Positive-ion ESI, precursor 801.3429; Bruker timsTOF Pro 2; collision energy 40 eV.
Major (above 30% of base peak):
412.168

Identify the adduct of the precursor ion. [2M+Na]+
Molecular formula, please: C20H27N3O3S
